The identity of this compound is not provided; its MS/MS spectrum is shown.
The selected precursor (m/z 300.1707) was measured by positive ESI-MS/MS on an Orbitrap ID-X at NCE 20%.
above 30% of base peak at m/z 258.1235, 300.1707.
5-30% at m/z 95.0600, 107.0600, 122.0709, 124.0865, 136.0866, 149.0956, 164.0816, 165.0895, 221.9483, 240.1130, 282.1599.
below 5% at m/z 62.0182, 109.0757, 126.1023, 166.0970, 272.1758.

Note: [M+H]+ assumed; M = 300.1707 - 1.0073 = 299.1634 Da.
Candidates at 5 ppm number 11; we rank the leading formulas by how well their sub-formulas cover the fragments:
C17H21N3O2 +0.2 ppm, 95%
C10H21N9S -2.1 ppm, 81%
C8H23FN7O2P -0.2 ppm, 53%
C14H22FN3O3 -3.7 ppm, 53%
C9H23ClFN7O -0.8 ppm, 51%
Only C17H21N3O2 explains m/z 282.1599, assigning it to C17H20N3O+; C10H21N9S does not.
Most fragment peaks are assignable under C17H21N3O2, so it is kept (+0.2 ppm, RDBE 9).
Sub-formulas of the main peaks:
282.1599 C17H20N3O+, loss of water (H2O)
258.1235 C14H16N3O2+, loss of propene (C3H6)
164.0816 C8H10N3O+, loss of C9H12O
149.0956 C10H13O+, loss of C7H9N3O
136.0866 C7H10N3+, loss of C10H12O2
124.0865 C6H10N3+, loss of C11H12O2
122.0709 C6H8N3+, loss of C11H14O2
107.0600 C6H7N2+, loss of C11H15NO2
95.0600 C5H7N2+, loss of C12H15NO2
Likely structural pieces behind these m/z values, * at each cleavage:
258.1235 *c1ccccc1OCC(=O)N1CCc2[nH]ncc2C1
164.0816 *CC(=O)N1CCc2[nH]ncc2C1
149.0956 *COc1ccccc1C(C)C
124.0865 *N1CCc2[nH]ncc2C1
ID: CC(C)c1ccccc1OCC(=O)N1CCc2[nH]ncc2C1  FORMULA: C17H21N3O2
